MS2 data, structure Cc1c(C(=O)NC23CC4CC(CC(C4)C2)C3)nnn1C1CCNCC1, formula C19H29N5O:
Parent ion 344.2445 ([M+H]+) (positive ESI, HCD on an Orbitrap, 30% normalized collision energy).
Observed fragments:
Large (30-100%):
82.0651 [C5H8N+] 84.0808 [C5H10N+] 122.0964 127.1230 135.1169 [C10H15+] 136.0758 165.1024 233.1651 344.2440 [C19H30N5O+]
Medium (5-30%):
139.1230 207.1858 235.1808
